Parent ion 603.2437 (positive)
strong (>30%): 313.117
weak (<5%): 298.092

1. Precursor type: [2M+Na]+
2. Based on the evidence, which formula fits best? C15H18N2O4
3. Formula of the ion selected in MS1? C30H36N4NaO8+
4. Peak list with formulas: 313.117 C15H18N2NaO4+
5. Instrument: Bruker timsTOF Pro 2
6. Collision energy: 60 eV
7. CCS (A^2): 236.5
